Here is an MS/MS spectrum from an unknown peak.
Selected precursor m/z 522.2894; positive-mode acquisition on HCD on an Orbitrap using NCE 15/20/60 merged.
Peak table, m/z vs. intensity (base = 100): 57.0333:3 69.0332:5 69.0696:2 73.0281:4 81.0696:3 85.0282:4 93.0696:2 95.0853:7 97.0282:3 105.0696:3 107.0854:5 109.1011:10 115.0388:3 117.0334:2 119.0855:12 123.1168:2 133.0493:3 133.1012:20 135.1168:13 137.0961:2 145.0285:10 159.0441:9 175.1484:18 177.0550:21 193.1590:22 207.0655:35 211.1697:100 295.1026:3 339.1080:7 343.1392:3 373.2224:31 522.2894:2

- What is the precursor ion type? [M+NH4]+
- Elemental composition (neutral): C24H40O11
- Putative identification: 2-Cyclohexen-1-one, 3,5,5-trimethyl-4-(3-((6-O-beta-D-xylopyranosyl-beta-D-glucopyranosyl)oxy)butyl)-
- Which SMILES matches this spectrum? CC1=CC(=O)CC(C)(C)C1CCC(C)OC1OC(COC2OCC(O)C(O)C2O)C(O)C(O)C1O
- Which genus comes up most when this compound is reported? Salacia
